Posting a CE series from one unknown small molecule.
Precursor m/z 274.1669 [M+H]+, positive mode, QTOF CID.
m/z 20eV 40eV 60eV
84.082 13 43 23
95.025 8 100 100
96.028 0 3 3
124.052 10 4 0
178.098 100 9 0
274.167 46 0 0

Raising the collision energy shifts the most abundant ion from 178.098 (C9H12N3O+) to 95.025 (C4H3N2O+).
Q: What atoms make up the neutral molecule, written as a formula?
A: C14H19N5O
Q: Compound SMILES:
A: CCc1nccn1C1CCCN(C(=O)c2cc[nH]n2)C1
